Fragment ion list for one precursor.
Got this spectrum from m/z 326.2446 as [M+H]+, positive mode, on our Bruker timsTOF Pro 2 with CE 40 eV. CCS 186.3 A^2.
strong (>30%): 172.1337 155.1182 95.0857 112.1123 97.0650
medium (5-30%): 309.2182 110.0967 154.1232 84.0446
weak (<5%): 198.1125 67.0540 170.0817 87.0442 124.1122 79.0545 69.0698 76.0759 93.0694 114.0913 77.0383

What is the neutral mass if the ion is [M+H]+? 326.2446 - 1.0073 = 325.2373 Da.
13 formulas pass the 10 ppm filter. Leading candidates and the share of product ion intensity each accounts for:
C17H31N3O3 +2.4 ppm, 98%
C10H28FN9O2 +7.1 ppm, 42%
C22H31NO -10.0 ppm, 41%
C17H31N3O3 explains the most fragment signal, so it is taken as the formula (+2.4 ppm, 4 rings plus double bonds).
Fragment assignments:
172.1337 C9H18NO2+, loss of C8H14N2O
155.1182 C8H15N2O+, loss of C9H17NO2
112.1123 C7H14N+, loss of C10H18N2O3
97.0650 C6H9O+, loss of C11H23N3O2
95.0857 C7H11+, loss of C10H21N3O3
Candidate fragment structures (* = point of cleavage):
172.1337 *N1CC(C)OC2(CCOCC2)C1
155.1182 *C(=O)NC1CCCCC1CN
112.1123 *C1CCCCC1CN
97.0650 *CC1(*)CCOCC1
With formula C17H31N3O3, the structure that explains the spectrum is CC1CN(C(=O)NC2CCCCC2CN)CC2(CCOCC2)O1.
